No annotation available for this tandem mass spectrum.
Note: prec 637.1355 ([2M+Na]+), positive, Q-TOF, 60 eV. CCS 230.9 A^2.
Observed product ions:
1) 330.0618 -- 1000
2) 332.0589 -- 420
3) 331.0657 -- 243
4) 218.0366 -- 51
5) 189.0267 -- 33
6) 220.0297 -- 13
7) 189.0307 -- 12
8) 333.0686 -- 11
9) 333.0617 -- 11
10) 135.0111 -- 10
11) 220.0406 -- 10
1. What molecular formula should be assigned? C14H14ClN3O3
2. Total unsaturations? 9
3. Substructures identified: amide, benzene ring, aryl chloride
4. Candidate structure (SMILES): Clc1cc(NC(=O)CCn2[nH]c(=O)ccc2=O)ccc1C
